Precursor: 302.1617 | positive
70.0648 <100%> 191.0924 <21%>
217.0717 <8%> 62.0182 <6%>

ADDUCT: [M+H]+
FORMULA: C15H19N5O2
FRAGMENTS: 217.0717 C10H9N4O2+, 191.0924 C9H11N4O+, 70.0648 C4H8N+
SMILES: N#Cc1nccnc1OC1CCN(C(=O)NC2CCCC2)C1
INSTRUMENT: Orbitrap ID-X
COLLISION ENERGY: 30% (normalized)
